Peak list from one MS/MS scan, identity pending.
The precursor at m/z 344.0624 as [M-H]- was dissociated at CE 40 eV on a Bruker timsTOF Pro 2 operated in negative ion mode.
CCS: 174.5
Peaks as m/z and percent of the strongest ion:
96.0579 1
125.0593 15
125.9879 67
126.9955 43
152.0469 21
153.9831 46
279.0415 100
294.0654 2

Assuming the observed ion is [M-H]-, M is 344.0624 + 1.0073 = 345.0697 Da.
There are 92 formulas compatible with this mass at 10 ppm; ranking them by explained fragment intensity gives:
C9H11F4N5O5 +0.1 ppm, 100%
C14H14ClF2N3O3 +1.5 ppm, 100%
C14H19NO5S2 -2.3 ppm, 100%
Coverage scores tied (C14H14ClF2N3O3, C9H11F4N5O5); formula set to C14H14ClF2N3O3 (+1.5 ppm, RDBE 8).
So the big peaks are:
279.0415 C12H10ClN3O3-, loss of C2H3F2
152.0469 C6H6N3O2-, loss of C8H7ClF2O
126.9955 C6H4ClO-, loss of C8H9F2N3O2
Fragment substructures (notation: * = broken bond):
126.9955 *Oc1ccc(Cl)cc1*
In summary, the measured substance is c1(Cl)ccc(OC(F)F)c(C(=O)Nc2c(C)nn(C)c2OC)c1, of composition C14H14ClF2N3O3.
